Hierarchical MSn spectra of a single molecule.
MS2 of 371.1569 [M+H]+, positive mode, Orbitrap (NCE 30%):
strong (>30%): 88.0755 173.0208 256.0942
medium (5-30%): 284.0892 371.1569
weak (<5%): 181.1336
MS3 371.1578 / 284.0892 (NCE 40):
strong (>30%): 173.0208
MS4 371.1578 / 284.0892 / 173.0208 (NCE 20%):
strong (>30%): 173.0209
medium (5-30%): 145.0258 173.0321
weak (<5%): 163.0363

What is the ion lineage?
C18H22F3N2O3+, minus C4H9NO gives C14H13F3NO2+, minus C6H9NO gives C8H4F3O+
What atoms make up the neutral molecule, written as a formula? C18H21F3N2O3
Any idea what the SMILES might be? C1CC(C(=O)N2CCOCC2)CCN1C(=O)c1cccc(C(F)(F)F)c1
